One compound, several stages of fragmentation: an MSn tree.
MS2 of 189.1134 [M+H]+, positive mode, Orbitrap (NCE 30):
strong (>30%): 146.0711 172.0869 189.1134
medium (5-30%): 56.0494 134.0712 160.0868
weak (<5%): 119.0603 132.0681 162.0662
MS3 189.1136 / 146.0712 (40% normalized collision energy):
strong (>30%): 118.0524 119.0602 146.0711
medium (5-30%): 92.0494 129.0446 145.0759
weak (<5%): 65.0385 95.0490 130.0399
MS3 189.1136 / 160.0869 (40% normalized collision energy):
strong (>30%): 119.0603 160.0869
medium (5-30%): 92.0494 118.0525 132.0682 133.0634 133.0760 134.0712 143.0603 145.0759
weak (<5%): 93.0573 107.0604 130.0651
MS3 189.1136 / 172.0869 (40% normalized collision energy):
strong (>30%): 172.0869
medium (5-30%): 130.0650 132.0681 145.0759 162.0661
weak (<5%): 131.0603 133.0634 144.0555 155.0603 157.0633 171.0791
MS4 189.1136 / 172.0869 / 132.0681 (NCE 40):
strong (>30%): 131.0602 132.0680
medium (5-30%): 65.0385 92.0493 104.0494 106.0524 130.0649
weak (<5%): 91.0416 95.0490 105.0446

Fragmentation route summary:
C10H13N4+, minus C2H5N gives C8H8N3+
C10H13N4+, minus CH3N gives C9H10N3+
C10H13N4+, minus H3N gives C10H10N3+, minus C2H2N gives C8H8N2+
formula: C10H12N4
smiles: c1(N2CC(N)C2)nc2ccccc2[nH]1
